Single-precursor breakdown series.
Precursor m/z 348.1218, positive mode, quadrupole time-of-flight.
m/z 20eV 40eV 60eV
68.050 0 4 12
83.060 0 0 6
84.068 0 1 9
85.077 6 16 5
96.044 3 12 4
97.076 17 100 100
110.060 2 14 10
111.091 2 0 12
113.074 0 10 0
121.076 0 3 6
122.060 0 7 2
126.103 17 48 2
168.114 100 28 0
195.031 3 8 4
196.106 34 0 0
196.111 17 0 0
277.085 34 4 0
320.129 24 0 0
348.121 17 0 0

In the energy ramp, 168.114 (C8H14N3O+) starts as the base peak and 97.076 (C5H9N2+) ends as it.
{"adduct": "[M+H]+", "formula": "C16H18ClN5O2", "smiles": "O=C1CC2(CNC2)N(Cc2nc(-c3cccc(Cl)c3)no2)CCN1"}
